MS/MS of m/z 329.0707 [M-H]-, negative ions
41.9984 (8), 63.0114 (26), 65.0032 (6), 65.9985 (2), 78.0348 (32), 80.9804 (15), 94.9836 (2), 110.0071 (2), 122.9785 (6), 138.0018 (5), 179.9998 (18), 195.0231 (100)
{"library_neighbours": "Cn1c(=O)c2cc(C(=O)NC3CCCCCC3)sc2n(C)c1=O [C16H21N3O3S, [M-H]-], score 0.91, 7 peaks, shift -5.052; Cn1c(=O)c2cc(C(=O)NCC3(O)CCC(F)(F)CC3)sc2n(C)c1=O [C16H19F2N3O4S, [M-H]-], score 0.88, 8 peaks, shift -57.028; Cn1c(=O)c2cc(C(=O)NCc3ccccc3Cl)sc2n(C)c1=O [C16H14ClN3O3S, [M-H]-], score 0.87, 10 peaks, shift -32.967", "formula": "C15H14N4O3S", "fragments": "195.0231 C8H7N2O2S-; 179.9998 C7H4N2O2S-; 78.0348 C5H4N-; 41.9984 CNO-", "smiles": "Cn1c(=O)c2cc(C(=O)NCc3cccnc3)sc2n(C)c1=O", "instrument": "Orbitrap ID-X, MSn scans merged into one pseudo-MS2", "collision_energy": "stepped or merged NCE 20/30/40/60"}
